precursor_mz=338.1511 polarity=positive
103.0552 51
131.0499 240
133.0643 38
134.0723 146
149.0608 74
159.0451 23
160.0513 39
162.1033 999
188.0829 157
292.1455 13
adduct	[M+H]+
neutral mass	337.1426
candidate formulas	C19H19N3O3 (+3.5 ppm), C15H23F3NO2P (+5.9 ppm), C16H23N3O3S (-6.5 ppm), C14H17F2N7O (-7.2 ppm); 48 CHNOPSFCl formulas within 10 ppm
formula	C19H19N3O3
groups	carboxylic acid, amide, benzene ring, imidazole
smiles	CCn1c(NC(=O)CCc2ccccc2C(=O)O)nc2ccccc21
instrument	Bruker timsTOF Pro 2
collision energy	40 eV
ccs	178.2
